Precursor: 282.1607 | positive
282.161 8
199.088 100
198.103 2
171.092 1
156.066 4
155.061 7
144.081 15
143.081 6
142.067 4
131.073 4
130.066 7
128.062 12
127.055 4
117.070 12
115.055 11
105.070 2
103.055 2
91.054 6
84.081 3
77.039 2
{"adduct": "[M+H]+", "formula": "C17H19N3O", "precursor_ion": "C17H20N3O+", "fragments": "199.088 C12H11N2O+, 155.061 C10H7N2+, 142.067 C10H8N+, 91.054 C7H7+, 84.081 C5H10N+", "diagnostic_ions": "77.039 = phenyl", "rdbe": "10", "smiles": "C1CC12CN(C(=O)c1cc(-c3ccc(C)cc3C)[nH]n1)C2", "instrument": "Bruker timsTOF Pro 2", "collision_energy": "20/40/60 eV combined", "ccs": "172.4"}
